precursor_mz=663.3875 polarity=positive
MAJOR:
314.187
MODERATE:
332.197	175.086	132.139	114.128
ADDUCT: [2M+H]+
FORMULA: C18H25N3O3
PRECURSOR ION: C36H51N6O6+
SMILES: CC(C)N(CC(C)(C)O)C(=O)NCc1cc(=O)[nH]c2ccccc12
INSTRUMENT: Bruker timsTOF Pro 2
COLLISION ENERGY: 40 eV
CCS: 252.8
